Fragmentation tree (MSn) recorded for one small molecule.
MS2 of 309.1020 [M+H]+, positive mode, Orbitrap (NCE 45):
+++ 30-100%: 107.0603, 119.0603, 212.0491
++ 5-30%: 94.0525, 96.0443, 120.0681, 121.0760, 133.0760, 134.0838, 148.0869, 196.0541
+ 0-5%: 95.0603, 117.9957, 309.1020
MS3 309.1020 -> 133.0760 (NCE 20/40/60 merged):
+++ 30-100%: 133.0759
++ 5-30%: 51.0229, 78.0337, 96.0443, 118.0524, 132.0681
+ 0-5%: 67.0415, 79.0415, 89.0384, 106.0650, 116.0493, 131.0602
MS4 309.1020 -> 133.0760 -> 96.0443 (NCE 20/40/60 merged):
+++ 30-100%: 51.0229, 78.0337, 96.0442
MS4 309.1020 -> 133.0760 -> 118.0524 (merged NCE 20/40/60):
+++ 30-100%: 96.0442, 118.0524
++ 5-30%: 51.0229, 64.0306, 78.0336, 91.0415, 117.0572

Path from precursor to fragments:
C13H17N4O3S+ -(C5H8N2O3S)-> C8H9N2+ -(CH3)-> C7H6N2+
Q: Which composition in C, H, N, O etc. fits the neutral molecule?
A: C13H16N4O3S
Q: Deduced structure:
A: Cc1noc(C)c1S(=O)(=O)NC1CN(c2ccccn2)C1
